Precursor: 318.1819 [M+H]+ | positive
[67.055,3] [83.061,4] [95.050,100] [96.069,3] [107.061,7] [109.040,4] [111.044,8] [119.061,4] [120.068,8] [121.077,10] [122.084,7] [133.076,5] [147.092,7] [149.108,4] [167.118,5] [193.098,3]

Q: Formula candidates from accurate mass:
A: C14H24FN3O4 (-1.5 ppm), C17H23N3O3 (+2.2 ppm), C15H25F2N3S (+2.8 ppm), C14H27ClF3NO (+4.1 ppm), C12H21F2N7O (-9.3 ppm); 22 CHNOPSFCl formulas within 10 ppm
Q: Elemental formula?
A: C17H23N3O3
Q: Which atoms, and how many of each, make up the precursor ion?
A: C17H24N3O3+
Q: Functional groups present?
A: amide; furan; imidazole
Q: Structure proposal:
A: c1cn(C)c(C2OCCCC2C(=O)N(C)Cc2ccc(C)o2)n1
Q: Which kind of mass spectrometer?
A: Bruker timsTOF Pro 2
Q: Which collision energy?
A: 60 eV
Q: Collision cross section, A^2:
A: 169.7
